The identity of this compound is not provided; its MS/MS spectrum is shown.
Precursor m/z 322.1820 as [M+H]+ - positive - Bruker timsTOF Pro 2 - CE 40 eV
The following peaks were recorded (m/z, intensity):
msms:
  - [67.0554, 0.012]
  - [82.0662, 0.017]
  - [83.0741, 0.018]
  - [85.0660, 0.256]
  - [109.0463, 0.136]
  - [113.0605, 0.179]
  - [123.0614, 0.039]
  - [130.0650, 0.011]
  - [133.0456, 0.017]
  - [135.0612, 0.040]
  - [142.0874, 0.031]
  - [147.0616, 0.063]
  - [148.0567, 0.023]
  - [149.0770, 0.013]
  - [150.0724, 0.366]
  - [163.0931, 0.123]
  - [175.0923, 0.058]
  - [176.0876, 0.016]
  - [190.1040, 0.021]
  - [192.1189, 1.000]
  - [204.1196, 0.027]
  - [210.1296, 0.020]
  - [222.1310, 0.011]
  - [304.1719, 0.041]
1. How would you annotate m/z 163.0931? C11H12F+
2. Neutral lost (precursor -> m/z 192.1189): C6H10O3
3. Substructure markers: 109.0463 = fluorobenzyl
4. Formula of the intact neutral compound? C18H24FNO3
5. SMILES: O=C(C1CCCOC1)N1CCC(O)(Cc2ccccc2F)CC1
6. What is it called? 4-[(2-fluorophenyl)methyl]-1-(oxane-3-carbonyl)piperidin-4-ol
